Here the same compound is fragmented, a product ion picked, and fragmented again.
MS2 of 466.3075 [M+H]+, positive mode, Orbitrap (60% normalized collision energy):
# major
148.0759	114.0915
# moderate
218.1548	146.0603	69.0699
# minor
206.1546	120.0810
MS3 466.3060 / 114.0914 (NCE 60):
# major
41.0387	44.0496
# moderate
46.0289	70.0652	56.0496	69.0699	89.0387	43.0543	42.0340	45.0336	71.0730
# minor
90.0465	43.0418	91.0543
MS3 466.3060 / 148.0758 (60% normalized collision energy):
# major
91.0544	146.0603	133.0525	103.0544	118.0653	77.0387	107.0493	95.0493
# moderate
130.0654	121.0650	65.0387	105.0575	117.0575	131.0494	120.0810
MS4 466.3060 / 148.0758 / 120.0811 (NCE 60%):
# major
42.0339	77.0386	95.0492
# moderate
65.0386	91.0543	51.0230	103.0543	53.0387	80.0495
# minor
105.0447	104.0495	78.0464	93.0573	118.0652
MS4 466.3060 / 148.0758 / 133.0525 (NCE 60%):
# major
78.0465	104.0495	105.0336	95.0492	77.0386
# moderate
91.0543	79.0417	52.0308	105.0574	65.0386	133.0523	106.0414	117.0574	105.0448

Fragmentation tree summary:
C28H40N3O3+, minus C22H28N2O2 gives C6H12NO+
C28H40N3O3+, minus C19H30N2O2 gives C9H10NO+, minus CO gives C8H10N+
C28H40N3O3+, minus C19H30N2O2 gives C9H10NO+, minus CH3 gives C8H7NO+
Q: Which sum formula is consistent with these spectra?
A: C28H39N3O3
Q: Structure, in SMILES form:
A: CC(C)C(CN1CCC(C)(c2cccc(O)c2)C(C)C1)NC(=O)C1Cc2ccc(O)cc2CN1
Q: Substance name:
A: JDTic
